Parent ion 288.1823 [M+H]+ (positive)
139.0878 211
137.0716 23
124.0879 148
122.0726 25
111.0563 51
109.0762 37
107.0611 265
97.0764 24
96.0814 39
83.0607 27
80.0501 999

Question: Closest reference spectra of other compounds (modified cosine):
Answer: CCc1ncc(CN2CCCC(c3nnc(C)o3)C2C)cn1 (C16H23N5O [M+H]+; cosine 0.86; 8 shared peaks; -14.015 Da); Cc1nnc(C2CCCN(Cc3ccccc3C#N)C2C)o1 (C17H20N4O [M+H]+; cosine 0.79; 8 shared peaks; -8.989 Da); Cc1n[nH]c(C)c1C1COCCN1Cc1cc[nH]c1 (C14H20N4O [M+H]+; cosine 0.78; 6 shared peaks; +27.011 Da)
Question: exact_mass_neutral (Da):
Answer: 287.1746
Question: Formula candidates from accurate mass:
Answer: C15H21N5O (+1.4 ppm), C12H22FN5O2 (-2.5 ppm), C13H26N3O2P (-4.3 ppm), C10H21F4N5 (+6.0 ppm); 9 CHNOPSFCl formulas within 10 ppm
Question: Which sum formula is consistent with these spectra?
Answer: C15H21N5O
Question: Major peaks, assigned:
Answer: 139.0878 C7H11N2O+; 124.0879 C6H10N3+; 111.0563 C5H7N2O+; 107.0611 C6H7N2+; 96.0814 C6H10N+
Question: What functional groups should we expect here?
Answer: tertiary amine; piperidine; pyrimidine
Question: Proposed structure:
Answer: Cc1ncc(CN2CCCC(c3nnc(C)o3)C2C)cn1
Question: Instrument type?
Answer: Bruker timsTOF Pro 2
Question: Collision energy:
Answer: 60 eV
Question: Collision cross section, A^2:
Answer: 172.9
